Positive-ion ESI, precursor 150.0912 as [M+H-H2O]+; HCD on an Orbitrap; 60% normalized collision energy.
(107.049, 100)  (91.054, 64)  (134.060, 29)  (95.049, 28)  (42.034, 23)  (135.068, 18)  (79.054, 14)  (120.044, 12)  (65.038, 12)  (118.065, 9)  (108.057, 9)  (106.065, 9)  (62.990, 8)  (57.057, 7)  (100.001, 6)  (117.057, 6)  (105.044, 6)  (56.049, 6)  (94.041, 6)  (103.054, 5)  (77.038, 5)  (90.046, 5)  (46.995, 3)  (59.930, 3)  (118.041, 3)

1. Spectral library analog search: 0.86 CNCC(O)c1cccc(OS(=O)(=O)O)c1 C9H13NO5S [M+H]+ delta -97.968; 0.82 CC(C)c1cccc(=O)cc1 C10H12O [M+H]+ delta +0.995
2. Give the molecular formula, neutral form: C9H13NO2
3. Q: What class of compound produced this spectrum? 1-hydroxy-2-unsubstituted benzenoids
4. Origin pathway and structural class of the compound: Alkaloids / Tyrosine alkaloids / Phenylethylamines
5. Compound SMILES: CNCC(O)c1ccc(O)cc1
6. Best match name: (-)-Synephrine
7. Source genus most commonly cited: Citrus
